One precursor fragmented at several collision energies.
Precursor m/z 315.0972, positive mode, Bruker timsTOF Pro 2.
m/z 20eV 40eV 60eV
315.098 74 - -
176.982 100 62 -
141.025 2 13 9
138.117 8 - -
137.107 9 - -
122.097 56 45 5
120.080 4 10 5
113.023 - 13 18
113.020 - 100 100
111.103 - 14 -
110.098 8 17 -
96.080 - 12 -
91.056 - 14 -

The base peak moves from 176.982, C6H3F2O2S+, at the lowest energy to 113.020, C6H3F2+, at the highest.
{"adduct": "[M+H]+", "fragments": "176.982 C6H3F2O2S+; 113.020 C6H3F2+; 111.103 C7H13N+; 110.098 C7H12N+; 96.080 C6H10N+", "formula": "C14H16F2N2O2S", "smiles": "CC(C1CC1)N(CCC#N)S(=O)(=O)c1cccc(F)c1F"}
